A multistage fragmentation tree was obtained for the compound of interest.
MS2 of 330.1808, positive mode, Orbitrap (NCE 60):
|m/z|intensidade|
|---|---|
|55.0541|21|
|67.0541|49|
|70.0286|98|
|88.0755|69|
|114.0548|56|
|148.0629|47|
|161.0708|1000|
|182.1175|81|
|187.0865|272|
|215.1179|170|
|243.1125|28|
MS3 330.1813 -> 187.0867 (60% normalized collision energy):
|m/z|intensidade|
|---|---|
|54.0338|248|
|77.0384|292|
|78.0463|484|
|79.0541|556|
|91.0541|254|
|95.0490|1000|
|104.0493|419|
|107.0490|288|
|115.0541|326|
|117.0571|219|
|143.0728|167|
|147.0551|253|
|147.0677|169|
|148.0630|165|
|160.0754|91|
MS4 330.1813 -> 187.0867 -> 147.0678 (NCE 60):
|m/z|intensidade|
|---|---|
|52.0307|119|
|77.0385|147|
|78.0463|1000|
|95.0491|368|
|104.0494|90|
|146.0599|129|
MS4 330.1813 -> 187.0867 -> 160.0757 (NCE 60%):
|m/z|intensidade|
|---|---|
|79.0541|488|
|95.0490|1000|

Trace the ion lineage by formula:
C18H24N3O3+ -(C7H13NO2)-> C11H11N2O+ -(C2H2N)-> C9H9NO+
C18H24N3O3+ -(C7H13NO2)-> C11H11N2O+ -(CHN)-> C10H10NO+
Adduct	[M+H]+
Formula	C18H23N3O3
Smiles	Cc1ccc2oc(N3CCC(C(=O)N4CCOCC4)CC3)nc2c1
